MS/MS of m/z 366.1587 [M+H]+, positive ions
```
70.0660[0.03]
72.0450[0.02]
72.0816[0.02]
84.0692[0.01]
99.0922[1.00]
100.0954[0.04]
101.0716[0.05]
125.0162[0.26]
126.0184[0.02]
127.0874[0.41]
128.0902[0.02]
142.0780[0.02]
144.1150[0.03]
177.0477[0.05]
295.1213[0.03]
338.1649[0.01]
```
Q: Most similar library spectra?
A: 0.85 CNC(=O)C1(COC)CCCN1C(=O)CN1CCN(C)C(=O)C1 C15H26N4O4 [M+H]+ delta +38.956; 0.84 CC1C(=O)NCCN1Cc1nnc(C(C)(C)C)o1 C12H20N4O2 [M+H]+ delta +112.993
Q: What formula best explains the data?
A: C18H24ClN3O3
Q: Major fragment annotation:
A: 127.0874 C6H11N2O+, 125.0162 C7H6Cl+, 99.0922 C5H11N2+
Q: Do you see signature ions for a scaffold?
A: 125.0162 = chlorobenzyl
Q: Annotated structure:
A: CN1CCN(CC(=O)NC2(Cc3ccc(Cl)cc3)CCOC2)CC1=O
Q: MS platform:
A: Bruker timsTOF Pro 2
Q: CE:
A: 40 eV
Q: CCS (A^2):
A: 186.9
